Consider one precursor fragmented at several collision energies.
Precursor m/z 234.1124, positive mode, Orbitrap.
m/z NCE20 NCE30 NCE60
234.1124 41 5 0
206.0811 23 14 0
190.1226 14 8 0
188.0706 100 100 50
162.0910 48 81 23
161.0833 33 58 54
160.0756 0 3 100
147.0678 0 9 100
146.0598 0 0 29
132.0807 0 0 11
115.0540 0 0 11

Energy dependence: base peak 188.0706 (C11H10NO2+) at low CE -> 160.0756 (C10H10NO+) at high CE.
1. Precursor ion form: [M+H]+
2. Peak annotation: 206.0811 C11H12NO3+, 190.1226 C12H16NO+, 188.0706 C11H10NO2+, 162.0910 C10H12NO+, 161.0833 C10H11NO+, 160.0756 C10H10NO+, 147.0678 C9H9NO+, 146.0598 C9H8NO+
3. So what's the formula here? C13H15NO3
4. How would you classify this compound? Indoles and derivatives / Indolecarboxylic acids and derivatives
5. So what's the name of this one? Mecarbinate
6. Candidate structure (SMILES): CCOC(=O)c1c(C)n(C)c2ccc(O)cc12
